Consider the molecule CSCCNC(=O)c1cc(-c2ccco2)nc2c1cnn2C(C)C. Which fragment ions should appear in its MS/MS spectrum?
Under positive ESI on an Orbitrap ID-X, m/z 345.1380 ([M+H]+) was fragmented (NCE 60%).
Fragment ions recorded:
mz	Abund	Annotation
46.995	17.9	CH3S+
75.026	94.7	C3H7S+
156.055	17.6	C9H6N3+
158.071	19.4	C9H8N3+
184.050	96.2	C10H6N3O+
185.058	100.0	C10H7N3O+
186.066	13.0	C10H8N3O+
199.074	52.0	C11H9N3O+
211.061	12.6	C11H7N4O+
227.093	18.6	C12H11N4O+
229.072	45.9	C11H9N4O2+
